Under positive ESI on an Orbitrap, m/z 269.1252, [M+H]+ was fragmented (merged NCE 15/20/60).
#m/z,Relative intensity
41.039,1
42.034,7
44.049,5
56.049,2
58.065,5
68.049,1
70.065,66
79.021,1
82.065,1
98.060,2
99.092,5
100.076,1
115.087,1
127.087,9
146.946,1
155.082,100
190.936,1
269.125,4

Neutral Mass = 268.1172
Formula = C11H16N4O4
Fragments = 155.082 C7H11N2O2+, 127.087 C6H11N2O+, 70.065 C4H8N+, 44.049 C2H6N+, 42.034 C2H4N+
Groups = imide, tertiary amine, piperazine
Smiles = CC(CN1CC(=O)NC(=O)C1)N1CC(=O)NC(=O)C1
Name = Dexrazoxane
